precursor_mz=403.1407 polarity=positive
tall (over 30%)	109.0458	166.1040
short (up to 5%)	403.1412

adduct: [M+H]+
formula: C20H20F2N4OS
rdbe: 12
smiles: CCN(Cc1cccc(F)c1)Cc1nnc(C(=O)NCc2ccc(F)cc2)s1
instrument: Bruker timsTOF Pro 2
collision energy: stepped 20/40/60 eV
ccs: 202.1
